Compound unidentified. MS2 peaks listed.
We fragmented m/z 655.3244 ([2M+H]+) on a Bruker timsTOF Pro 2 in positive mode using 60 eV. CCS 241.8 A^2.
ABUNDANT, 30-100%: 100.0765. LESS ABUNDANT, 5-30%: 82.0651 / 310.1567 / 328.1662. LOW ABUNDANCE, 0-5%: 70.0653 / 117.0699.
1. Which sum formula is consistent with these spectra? C18H21N3O3
2. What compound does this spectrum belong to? N-(2,3-dihydro-1H-inden-2-yl)-2-[(3-hydroxypyrrolidin-1-yl)methyl]-1,3-oxazole-4-carboxamide
3. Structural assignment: O=C(NC1Cc2ccccc2C1)c1coc(CN2CCC(O)C2)n1
